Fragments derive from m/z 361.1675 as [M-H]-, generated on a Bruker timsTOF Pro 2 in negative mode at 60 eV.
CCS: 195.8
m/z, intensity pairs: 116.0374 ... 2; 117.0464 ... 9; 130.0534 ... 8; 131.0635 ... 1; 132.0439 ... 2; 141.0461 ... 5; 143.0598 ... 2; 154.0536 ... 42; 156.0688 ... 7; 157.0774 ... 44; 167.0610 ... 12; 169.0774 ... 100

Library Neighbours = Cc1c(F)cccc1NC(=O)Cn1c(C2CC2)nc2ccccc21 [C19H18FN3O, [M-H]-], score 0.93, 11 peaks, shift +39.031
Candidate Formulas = C13H24ClFN8O (+0.6 ppm), C21H22N4O2 (+1.4 ppm), C9H28FN8O2PS (-8.2 ppm), C13H29F2N2O5P (-9.5 ppm); 69 CHNOPSFCl formulas within 10 ppm
Formula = C21H22N4O2
Smiles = CNC(=O)c1cccc(NC(=O)Cn2c(C3CC3)nc3ccccc32)c1C
